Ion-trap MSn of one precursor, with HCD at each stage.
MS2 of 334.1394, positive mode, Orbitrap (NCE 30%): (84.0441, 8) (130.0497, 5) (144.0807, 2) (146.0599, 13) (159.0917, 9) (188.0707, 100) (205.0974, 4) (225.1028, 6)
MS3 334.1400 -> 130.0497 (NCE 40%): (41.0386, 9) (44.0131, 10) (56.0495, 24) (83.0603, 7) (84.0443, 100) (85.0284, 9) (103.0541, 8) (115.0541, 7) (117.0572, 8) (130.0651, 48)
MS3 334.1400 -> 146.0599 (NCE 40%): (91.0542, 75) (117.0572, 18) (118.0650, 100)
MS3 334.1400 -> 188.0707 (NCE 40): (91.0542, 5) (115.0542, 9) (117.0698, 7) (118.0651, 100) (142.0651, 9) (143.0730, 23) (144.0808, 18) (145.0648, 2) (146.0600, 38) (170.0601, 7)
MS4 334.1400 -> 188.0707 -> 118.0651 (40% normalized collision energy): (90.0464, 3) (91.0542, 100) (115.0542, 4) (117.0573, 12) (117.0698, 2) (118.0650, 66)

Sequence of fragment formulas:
C16H20N3O5+ -(C11H12N2O2)-> C5H8NO3+
C16H20N3O5+ -(C5H10N2O3)-> C11H10NO2+ -(C3H2O2)-> C8H8N+
Adduct	[M+H]+
Formula	C16H19N3O5
Smiles	c1cccc2[nH]cc(CC(NC(=O)CCC(N)C(=O)O)C(=O)O)c12
Name	Bestim
